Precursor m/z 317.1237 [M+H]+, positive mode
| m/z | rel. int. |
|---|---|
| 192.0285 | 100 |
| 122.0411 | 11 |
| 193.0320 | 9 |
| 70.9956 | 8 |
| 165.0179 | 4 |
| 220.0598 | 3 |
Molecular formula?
C16H17FN4S
What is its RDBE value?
10
Deduced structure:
CC(Cn1cccn1)NCc1csc(-c2ccc(F)cc2)n1
Name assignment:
{[2-(4-fluorophenyl)-1,3-thiazol-4-yl]methyl}[1-(1H-pyrazol-1-yl)propan-2-yl]amine
MS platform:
Bruker timsTOF Pro 2
Which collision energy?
40 eV
CCS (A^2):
174.9
